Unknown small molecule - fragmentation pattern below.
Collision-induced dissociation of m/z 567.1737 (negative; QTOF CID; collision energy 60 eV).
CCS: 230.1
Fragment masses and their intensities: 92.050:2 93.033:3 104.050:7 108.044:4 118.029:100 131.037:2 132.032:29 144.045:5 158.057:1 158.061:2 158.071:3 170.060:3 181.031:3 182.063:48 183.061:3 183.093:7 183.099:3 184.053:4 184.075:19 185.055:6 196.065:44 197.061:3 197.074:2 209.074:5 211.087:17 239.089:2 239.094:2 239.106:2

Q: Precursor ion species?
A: [2M-H]-
Q: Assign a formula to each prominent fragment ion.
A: 144.045 C9H6NO-, 118.029 C7H4NO-
Q: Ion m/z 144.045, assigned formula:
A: C9H6NO-
Q: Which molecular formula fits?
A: C14H12N4O3
Q: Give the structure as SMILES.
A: Cn1nncc1C=C(CC(=O)O)c1nc2ccccc2o1
Q: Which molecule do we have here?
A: 3-(1,3-benzoxazol-2-yl)-4-(1-methyl-1H-1,2,3-triazol-5-yl)but-3-enoic acid
